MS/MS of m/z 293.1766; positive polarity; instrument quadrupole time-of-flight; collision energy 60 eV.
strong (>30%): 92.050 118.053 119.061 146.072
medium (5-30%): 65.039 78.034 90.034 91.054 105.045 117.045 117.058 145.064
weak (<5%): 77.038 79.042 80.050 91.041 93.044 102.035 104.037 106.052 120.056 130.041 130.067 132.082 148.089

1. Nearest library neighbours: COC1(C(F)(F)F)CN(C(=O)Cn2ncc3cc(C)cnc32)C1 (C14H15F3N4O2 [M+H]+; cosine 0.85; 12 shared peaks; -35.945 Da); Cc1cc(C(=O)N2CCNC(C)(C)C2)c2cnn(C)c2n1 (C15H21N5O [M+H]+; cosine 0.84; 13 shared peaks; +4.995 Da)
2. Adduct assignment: [M+H]+
3. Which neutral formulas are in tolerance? C18H20N4 (+1.8 ppm), C14H25FO5 (+2.5 ppm), C11H25N4O3P (+9.9 ppm); 17 CHNOPSFCl formulas within 10 ppm
4. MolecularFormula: C18H20N4
5. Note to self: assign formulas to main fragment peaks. 146.072 C8H8N3+; 145.064 C8H7N3+; 92.050 C6H6N+
6. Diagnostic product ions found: 91.054 = benzyl/tropylium
7. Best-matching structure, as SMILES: Cc1n[nH]c2ncc(CN3CCC(C)c4ccccc43)cc12
